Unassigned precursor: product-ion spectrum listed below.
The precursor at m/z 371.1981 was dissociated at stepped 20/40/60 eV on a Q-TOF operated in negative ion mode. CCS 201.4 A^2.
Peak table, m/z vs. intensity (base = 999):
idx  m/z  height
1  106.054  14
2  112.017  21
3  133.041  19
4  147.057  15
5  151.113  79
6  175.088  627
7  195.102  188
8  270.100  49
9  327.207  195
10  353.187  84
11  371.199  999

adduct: [M-H]-
precursor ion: C21H27N2O4-
fragments: 353.187 C21H25N2O3-, 327.207 C20H27N2O2-, 195.102 C11H15O3-, 175.088 C10H11N2O-, 151.113 C10H15O-
neutral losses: H2O (water) to 353.187; CO2 (carbon dioxide) to 327.207
formula: C21H28N2O4
groups: carboxylic acid; amide; lactam; benzene ring
smiles: CC(CC(=O)O)(C(=O)Nc1ccc(N2CCCC2=O)cc1)C1CCCCC1
name: 3-cyclohexyl-3-methyl-3-{[4-(2-oxopyrrolidin-1-yl)phenyl]carbamoyl}propanoic acid
